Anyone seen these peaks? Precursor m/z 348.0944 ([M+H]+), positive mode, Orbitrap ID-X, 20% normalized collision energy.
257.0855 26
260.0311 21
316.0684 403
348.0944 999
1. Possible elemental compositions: C15H17N5OS2 (-0.9 ppm), C13H21Cl2F2NO3 (+1.3 ppm), C17H12F3N3O2 (-3.0 ppm); 44 CHNOPSFCl formulas within 5 ppm
2. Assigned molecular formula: C15H17N5OS2
3. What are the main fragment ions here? 316.0684 C14H14N5S2+
4. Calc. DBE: 10
5. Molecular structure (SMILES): c1cccc2nc(N3CCN(c4nc(COC)ns4)CC3)sc12
